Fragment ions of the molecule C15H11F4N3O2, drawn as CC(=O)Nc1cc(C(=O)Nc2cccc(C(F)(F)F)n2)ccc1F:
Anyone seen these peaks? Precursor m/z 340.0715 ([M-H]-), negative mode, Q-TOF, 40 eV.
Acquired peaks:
161.034 (100), 132.046 (59), 187.012 (39), 320.066 (22), 152.052 (6), 167.006 (5), 91.030 (4), 162.019 (3)
